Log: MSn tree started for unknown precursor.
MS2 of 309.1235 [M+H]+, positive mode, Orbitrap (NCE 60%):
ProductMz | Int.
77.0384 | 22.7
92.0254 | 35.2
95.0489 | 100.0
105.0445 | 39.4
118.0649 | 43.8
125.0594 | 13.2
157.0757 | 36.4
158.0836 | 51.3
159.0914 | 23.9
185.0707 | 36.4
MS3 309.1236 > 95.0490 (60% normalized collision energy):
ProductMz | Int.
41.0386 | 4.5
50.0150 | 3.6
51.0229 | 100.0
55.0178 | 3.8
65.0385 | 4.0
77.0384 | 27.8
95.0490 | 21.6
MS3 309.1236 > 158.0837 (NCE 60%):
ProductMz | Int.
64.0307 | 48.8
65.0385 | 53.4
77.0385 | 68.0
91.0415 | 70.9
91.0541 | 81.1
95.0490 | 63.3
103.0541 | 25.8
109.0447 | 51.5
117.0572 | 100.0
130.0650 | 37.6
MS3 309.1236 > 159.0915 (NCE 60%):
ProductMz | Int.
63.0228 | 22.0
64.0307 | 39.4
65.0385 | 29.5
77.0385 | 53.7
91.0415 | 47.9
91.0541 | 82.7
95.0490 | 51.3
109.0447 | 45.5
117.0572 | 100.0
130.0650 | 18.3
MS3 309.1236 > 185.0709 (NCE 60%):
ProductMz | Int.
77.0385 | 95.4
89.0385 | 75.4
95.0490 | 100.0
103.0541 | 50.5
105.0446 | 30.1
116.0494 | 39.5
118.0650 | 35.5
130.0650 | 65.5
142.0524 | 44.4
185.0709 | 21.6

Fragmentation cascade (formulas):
C18H17N2O3+ -(C12H10N2O2)-> C6H7O+
C18H17N2O3+ -(C8H7O3)-> C10H10N2+
C18H17N2O3+ -(C8H6O3)-> C10H11N2+
C18H17N2O3+ -(C7H8O2)-> C11H9N2O+
{"formula": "C18H16N2O3", "smiles": "COc1ccc(OC(=O)c2cnn(-c3ccccc3)c2C)cc1"}
